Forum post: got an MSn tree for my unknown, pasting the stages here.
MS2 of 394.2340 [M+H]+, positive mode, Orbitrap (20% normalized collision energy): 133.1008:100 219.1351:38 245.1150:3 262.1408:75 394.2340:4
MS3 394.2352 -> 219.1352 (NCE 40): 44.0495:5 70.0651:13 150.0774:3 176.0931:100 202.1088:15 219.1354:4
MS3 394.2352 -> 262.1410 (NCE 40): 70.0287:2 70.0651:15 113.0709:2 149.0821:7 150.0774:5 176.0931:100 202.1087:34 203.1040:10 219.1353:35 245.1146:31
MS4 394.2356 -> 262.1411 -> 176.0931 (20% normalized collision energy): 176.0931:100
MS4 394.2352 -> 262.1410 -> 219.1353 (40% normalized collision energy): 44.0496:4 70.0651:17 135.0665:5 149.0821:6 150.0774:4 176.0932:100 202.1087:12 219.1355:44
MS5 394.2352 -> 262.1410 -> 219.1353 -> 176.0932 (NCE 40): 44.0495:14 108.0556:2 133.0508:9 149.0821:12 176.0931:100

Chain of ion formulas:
C21H28N7O+ -(C11H13NO)-> C10H15N6+
C21H28N7O+ -(C10H12)-> C11H16N7O+ -(C3H6N2O)-> C8H10N5+
C21H28N7O+ -(C10H12)-> C11H16N7O+ -(CHNO)-> C10H15N6+ -(C2H5N)-> C8H10N5+
FORMULA: C21H27N7O
SMILES: n1(C)ncc2c(N3CCN(C(=O)NC(C)c4cc(C)cc(C)c4)CC3)ncnc21
